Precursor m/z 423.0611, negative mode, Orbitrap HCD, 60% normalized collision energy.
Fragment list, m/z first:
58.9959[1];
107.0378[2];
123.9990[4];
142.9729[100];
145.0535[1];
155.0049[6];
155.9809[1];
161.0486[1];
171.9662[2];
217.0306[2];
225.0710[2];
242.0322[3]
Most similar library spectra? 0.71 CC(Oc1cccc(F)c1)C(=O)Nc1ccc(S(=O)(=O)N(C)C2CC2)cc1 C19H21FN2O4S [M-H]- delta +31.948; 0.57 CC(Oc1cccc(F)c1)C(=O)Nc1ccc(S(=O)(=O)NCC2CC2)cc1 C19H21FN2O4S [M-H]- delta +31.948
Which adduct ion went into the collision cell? [M-H]-
Composition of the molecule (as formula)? C19H21ClN2O3S2
What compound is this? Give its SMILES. CC(Sc1ccc(Cl)cc1)C(=O)Nc1ccc(S(=O)(=O)N2CCCC2)cc1
Identify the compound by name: 2-[(4-chlorophenyl)sulfanyl]-N-[4-(1-pyrrolidinylsulfonyl)phenyl]propanamide
